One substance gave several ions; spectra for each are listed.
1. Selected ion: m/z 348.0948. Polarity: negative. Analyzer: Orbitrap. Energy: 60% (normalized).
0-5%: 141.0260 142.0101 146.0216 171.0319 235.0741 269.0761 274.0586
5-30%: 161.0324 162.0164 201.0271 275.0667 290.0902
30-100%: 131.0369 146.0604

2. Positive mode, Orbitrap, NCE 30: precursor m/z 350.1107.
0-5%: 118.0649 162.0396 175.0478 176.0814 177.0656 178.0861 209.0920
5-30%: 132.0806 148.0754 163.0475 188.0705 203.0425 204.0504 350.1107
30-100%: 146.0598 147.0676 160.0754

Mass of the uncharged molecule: 349.1021 from 348.0948 as [M-H]-; 349.1034 from 350.1107 as [M+H]+.
Suggest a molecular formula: C17H14F3N3O2. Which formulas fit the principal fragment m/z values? from the [M+H]+ precursor, 203.0425 C8H6F3N2O+, 160.0754 C10H10NO+, 147.0676 C9H9NO+, 146.0598 C9H8NO+, 132.0806 C9H10N+. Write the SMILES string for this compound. c1(NC(=O)COc2cccc3c2ccn3C)ccc(C(F)(F)F)nc1. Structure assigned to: EiM08-38345.
